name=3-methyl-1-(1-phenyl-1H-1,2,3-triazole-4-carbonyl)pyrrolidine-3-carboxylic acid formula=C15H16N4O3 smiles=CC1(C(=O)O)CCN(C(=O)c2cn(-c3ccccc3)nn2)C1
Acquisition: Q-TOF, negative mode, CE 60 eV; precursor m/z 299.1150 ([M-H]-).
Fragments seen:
tall (30-100%): [116.050 / 128.071 [C6H10NO2-]]
medium (5-30%): [85.029 [C4H5O2-] / 92.049 [C6H6N-] / 117.045 / 144.045]
short (0-5%): [143.061]
